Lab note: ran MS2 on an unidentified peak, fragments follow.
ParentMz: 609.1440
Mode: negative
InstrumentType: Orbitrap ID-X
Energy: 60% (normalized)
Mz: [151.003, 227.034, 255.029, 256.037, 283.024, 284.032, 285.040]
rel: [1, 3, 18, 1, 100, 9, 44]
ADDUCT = [M-H]-
NEUTRAL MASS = 610.1534
PRECURSOR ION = C27H29O16-
FRAGMENTS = 285.040 C15H9O6-; 283.024 C15H7O6-; 255.029 C14H7O5-
FORMULA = C27H30O16
RDBE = 13
CLASS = Flavonoids
NP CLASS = Shikimates and Phenylpropanoids > Flavonoids > Flavonols
GROUPS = phenol, alcohol, glycoside, benzene ring
SMILES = O=c1c(OC2OC(CO)C(O)C(O)C2O)c(-c2ccc(O)cc2)oc2cc(OC3OC(CO)C(O)C(O)C3O)cc(O)c12
NAME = Kaempferol 3,7-diglucoside
